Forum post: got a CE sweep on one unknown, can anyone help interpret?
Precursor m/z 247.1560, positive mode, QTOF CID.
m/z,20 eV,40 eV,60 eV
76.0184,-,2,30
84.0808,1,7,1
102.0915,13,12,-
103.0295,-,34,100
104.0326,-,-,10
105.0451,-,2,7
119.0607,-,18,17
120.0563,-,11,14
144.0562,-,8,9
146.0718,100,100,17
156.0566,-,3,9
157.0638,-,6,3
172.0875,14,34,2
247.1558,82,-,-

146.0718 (C8H8N3+) is most intense at low collision energy but is overtaken by 103.0295 (C6H3N2+) at high collision energy.
Ionized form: [M+H]+
From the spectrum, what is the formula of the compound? C13H18N4O
Compound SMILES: N#Cc1ccnc(N2CCN(CCCO)CC2)c1
Annotated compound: 2-[4-(3-hydroxypropyl)piperazin-1-yl]pyridine-4-carbonitrile
